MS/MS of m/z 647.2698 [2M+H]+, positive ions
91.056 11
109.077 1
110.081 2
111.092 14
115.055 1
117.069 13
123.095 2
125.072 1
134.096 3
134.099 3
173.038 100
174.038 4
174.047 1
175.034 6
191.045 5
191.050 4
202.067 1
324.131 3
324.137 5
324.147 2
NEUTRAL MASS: 323.1304
FORMULA: C15H21N3O3S
FRAGMENTS: 324.137 C15H22N3O3S+; 117.069 C9H9+; 111.092 C6H11N2+; 91.056 C7H7+
SMILES: c1(CC(O)CNS(=O)(=O)c2c(C)nn(C)c2C)ccccc1
NAME: N-(2-hydroxy-3-phenylpropyl)-1,3,5-trimethyl-1H-pyrazole-4-sulfonamide
INSTRUMENT: Bruker timsTOF Pro 2
COLLISION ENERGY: 60 eV
CCS: 250.3
